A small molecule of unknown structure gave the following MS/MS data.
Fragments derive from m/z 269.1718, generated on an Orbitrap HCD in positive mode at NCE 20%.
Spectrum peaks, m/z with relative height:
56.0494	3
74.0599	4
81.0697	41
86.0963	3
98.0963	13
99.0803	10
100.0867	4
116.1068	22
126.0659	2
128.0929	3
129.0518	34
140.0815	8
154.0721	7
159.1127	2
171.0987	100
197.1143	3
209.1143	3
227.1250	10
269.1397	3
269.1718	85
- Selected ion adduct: [M+H]+
- Formula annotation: C11H20N6O2
- Please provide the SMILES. CCC1OCCC1NC(=O)Nc1nnn(C(C)C)n1
